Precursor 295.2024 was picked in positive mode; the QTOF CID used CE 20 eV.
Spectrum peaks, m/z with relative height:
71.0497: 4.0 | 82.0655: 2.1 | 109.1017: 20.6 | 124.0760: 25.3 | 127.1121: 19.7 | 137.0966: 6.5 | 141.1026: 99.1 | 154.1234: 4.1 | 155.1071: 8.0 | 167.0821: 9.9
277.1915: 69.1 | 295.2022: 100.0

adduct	[M+H]+
formula	C16H26N2O3
smiles	Cc1noc(C)c1CCNC(=O)C1CCCOC1C(C)C
